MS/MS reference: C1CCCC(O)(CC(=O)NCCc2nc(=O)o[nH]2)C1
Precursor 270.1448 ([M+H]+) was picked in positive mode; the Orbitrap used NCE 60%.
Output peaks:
55.054[12] "C4H7+"
67.054[48] "C5H7+"
69.044[3] "C3H5N2+"
79.054[5] "C6H7+"
81.070[18] "C6H9+"
86.071[15] "C3H8N3+"
93.070[10] "C7H9+"
95.085[100] "C7H11+"
